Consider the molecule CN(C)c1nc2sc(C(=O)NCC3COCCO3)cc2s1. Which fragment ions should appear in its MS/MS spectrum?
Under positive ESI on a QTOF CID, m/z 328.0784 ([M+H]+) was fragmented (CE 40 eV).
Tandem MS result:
30-100%: m/z 183.0051 211.0003
5-30%: m/z 88.0219
